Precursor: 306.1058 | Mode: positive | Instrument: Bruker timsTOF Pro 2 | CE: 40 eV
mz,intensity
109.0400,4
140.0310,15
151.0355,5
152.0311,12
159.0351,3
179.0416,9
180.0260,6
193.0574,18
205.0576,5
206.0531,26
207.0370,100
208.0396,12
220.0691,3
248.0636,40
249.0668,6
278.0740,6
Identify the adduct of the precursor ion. [M+H]+
Looking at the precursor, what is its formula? C15H14F2N3O2+
If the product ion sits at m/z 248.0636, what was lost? C3H6O
Provide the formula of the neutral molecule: C15H13F2N3O2
Which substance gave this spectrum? 1-[1-(2,4-difluorophenyl)-1H-pyrazole-4-carbonyl]-6-oxa-1-azaspiro[3.3]heptane
Annotated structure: C(=O)(c1cnn(-c2ccc(F)cc2F)c1)N1CCC12COC2
